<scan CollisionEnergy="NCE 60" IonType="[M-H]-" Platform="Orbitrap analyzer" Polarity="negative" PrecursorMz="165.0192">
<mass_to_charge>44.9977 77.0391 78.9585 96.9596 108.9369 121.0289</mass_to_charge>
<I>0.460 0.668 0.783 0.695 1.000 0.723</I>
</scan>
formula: C8H6O4
smiles: O=C(O)c1ccc(C(=O)O)cc1
name: Terephthalic acid
